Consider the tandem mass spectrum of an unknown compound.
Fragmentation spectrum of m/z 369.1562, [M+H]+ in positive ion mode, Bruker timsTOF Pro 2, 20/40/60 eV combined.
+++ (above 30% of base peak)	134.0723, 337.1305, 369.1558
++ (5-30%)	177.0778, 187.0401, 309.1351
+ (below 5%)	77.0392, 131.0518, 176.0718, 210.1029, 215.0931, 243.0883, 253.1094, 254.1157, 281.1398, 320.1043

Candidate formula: C19H20N4O4
Write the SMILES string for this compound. COCc1nc2n(n1)CC(NC(=O)c1ccc(Oc3ccccc3)o1)CC2
